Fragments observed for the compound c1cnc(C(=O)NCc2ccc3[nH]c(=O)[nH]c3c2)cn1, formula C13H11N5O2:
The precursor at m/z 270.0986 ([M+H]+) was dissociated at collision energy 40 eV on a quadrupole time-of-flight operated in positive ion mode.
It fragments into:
intense [30-100%]: 190.0613 [C9H8N3O2+] 147.0561 [C8H7N2O+]. moderate [5-30%]: 135.0563 [C7H7N2O+] 124.0510 [C5H6N3O+] 119.0606 [C7H7N2+] 81.0447 [C4H5N2+]. faint [0-5%]: 162.0666 [C8H8N3O+] 92.0498.
CCS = 172.4
